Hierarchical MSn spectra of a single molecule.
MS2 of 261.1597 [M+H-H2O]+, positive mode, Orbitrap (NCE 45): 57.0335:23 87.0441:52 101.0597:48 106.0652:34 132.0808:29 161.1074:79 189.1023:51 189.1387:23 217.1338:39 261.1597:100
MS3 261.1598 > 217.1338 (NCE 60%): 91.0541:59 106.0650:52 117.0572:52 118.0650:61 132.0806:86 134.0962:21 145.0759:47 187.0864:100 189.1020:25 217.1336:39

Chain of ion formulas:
C15H21N2O2+ -(C2H4O)-> C13H17N2O+
Q: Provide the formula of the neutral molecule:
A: C15H22N2O3
Q: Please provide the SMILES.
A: CCNCc1ccccc1NC(=O)C1OCCOC1C
